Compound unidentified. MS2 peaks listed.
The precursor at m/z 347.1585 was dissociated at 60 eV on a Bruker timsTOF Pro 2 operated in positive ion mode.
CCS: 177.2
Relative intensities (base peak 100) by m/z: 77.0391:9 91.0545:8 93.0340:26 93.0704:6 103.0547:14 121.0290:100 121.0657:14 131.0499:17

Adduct [M+H]+ -> M = 347.1585 - 1.0073 = 346.1512 Da
formula_candidates=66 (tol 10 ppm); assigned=C16H21F3N2O3; error=+2.3 ppm; rdbe=6
Candidate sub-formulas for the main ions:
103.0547 C8H7+, loss of C8H15F3N2O3
93.0704 C7H9+, loss of C9H13F3N2O3
93.0340 C6H5O+, loss of C10H17F3N2O2
91.0545 C7H7+, loss of C9H15F3N2O3
77.0391 C6H5+, loss of C10H17F3N2O3; phenyl
Portions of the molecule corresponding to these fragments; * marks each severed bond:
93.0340 *Oc1ccccc1*
77.0391 *c1ccccc1*
Final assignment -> 3-[4-(2-ethoxybenzoyl)piperazin-1-yl]-1,1,1-trifluoropropan-2-ol, C16H21F3N2O3, c1cccc(C(=O)N2CCN(CC(O)C(F)(F)F)CC2)c1OCC
